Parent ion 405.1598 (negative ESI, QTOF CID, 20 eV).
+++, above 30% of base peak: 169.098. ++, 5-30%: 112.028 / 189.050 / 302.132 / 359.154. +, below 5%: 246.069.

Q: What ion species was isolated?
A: [M+HCOO]-
Q: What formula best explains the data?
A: C18H24N4O2S
Q: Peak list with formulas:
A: 359.154 C18H23N4O2S-, 302.132 C16H20N3OS-, 169.098 C8H13N2O2-
Q: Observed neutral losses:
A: CH2O2 (formic acid from the adduct) to 359.154
Q: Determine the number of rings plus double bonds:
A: 9
Q: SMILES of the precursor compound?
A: CNC(=O)CN(CC(C)C)C(=O)c1cccc(-n2ccnc2SC)c1
